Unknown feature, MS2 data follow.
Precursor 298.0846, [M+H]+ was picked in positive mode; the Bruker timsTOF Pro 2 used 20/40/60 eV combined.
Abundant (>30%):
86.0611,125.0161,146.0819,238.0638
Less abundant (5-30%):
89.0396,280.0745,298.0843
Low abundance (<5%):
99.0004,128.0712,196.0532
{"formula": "C14H16ClNO4", "smiles": "O=C(O)CC1COCCN1C(=O)Cc1ccc(Cl)cc1"}
